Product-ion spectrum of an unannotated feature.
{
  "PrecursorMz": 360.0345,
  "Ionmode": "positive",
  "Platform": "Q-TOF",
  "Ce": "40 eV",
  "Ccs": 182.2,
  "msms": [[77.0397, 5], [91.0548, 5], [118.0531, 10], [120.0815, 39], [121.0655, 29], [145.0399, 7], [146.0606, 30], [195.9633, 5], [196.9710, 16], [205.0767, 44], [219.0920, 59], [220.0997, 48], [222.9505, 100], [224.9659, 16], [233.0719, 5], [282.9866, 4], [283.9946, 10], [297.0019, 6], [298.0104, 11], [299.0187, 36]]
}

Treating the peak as [M+H]+ leaves a neutral of 360.0345 - 1.0073 = 359.0272 Da.
The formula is C16H14BrN3O2 (+0.8 ppm, RDBE 11).
Assigned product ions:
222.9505 C8H4BrN2O+, loss of C8H11NO
196.9710 C7H6BrN2+, loss of C9H9NO2
146.0606 C9H8NO+, loss of C7H7BrN2O
121.0655 C8H9O+, loss of C8H6BrN3O
120.0815 C8H10N+, loss of C8H5BrN2O2
Parts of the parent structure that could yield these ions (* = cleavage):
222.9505 *C(=O)c1c[nH]c2ncc(Br)cc12
196.9710 *c1c[nH]c2ncc(Br)cc12
146.0606 *Cc1cccc(CNC(*)=O)c1
121.0655 *Cc1cccc(CO)c1
Formula C16H14BrN3O2 - structure O=C(NCc1cccc(CO)c1)c1c[nH]c2ncc(Br)cc12.
